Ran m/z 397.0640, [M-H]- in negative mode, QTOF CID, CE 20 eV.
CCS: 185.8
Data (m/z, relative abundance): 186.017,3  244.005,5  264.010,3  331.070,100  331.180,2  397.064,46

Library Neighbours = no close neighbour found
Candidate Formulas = C18H14F4N2O2S (+0.2 ppm), C24H7FN6 (-0.9 ppm), C13H23N2O6PS2 (-5.6 ppm), C11H24ClFN2O6S2 (-8.9 ppm); 232 CHNOPSFCl formulas within 10 ppm
Formula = C18H14F4N2O2S
Smiles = O=C(Nc1cc(C(F)(F)F)ccc1F)C1CSCN1C(=O)c1ccccc1
Name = (4R)-3-benzoyl-N-[2-fluoro-5-(trifluoromethyl)phenyl]-1,3-thiazolidine-4-carboxamide
